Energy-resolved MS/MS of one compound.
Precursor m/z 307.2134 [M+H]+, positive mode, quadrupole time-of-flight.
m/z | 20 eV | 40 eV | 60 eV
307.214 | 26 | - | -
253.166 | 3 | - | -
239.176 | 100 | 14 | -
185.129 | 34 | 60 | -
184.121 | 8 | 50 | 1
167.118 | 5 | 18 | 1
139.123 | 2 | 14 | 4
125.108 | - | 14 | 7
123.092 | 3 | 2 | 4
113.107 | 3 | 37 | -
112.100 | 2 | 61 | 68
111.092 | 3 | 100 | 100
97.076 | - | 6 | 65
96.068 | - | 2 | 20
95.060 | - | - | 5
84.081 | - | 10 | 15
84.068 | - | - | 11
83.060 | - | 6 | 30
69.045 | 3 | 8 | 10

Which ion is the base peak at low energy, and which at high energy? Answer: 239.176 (C13H23N2O2+) and 111.092 (C6H11N2+), respectively.
fragments: 239.176 C13H23N2O2+; 185.129 C9H17N2O2+; 184.121 C9H16N2O2+; 167.118 C9H15N2O+; 139.123 C8H15N2+; 125.108 C7H13N2+; 113.107 C6H13N2+; 112.100 C6H12N2+
formula: C16H26N4O2
smiles: CCN1CCN(C(=O)C(C)OCC2CC2)CC1c1ncc[nH]1
